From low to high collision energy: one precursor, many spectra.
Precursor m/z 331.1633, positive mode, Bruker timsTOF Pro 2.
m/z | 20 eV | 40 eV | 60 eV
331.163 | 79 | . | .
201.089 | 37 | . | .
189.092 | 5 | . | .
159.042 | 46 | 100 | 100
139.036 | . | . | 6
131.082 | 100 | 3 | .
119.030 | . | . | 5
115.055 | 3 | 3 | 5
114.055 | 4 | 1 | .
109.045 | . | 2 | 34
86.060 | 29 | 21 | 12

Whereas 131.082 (C5H11N2O2+) is the most intense fragment under gentle conditions, 159.042 (C8H6F3+) prevails under harsh ones.
adduct: [M+H]+
formula: C16H21F3N2O2
smiles: O=C(NC(CCC)c1cccc(C(F)(F)F)c1)C1CNCCO1
